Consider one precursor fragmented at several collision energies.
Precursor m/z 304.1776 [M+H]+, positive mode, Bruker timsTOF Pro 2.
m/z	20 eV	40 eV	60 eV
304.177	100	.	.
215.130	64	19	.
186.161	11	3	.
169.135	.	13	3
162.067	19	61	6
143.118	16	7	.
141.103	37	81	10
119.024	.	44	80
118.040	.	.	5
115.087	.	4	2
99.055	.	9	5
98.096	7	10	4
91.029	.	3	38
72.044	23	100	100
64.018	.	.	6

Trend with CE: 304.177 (C15H22N5O2+) dominant early, 72.044 (C3H6NO+) dominant late.
{"fragments": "215.130 C12H15N4+, 186.161 C9H20N3O+, 169.135 C9H17N2O+, 162.067 C8H8N3O+, 143.118 C7H15N2O+, 141.103 C7H13N2O+, 119.024 C6H3N2O+, 98.096 C6H12N+", "formula": "C15H21N5O2", "smiles": "CN(C)C(=O)N1CCN(C(=O)c2cc(C#N)c[nH]2)C(C)(C)C1"}
